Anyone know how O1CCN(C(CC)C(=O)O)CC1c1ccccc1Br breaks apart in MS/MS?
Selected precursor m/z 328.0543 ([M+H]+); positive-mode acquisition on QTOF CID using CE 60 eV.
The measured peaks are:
130.0653	999	C9H8N+
119.0728	63
118.0653	121
104.0624	138	C8H8+
103.0543	88	C8H7+
102.0467	64	C8H6+
91.0545	66	C7H7+
CCS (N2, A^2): 165.0
